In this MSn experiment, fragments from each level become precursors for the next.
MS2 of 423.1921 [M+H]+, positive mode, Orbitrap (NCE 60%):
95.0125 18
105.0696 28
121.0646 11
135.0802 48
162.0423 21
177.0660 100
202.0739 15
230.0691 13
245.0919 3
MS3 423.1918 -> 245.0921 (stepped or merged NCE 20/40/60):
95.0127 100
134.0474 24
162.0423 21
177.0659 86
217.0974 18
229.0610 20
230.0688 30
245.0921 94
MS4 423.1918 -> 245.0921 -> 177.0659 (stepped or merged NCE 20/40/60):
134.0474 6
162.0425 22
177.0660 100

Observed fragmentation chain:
C24H27N2O5+ -(C11H14O2)-> C13H13N2O3+ -(C4H4O)-> C9H9N2O2+
1. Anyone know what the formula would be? C24H26N2O5
2. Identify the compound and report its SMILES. c1(OC)ccc(NC(=O)c2ccco2)cc1NC(=O)COc1cc(C)ccc1C(C)C
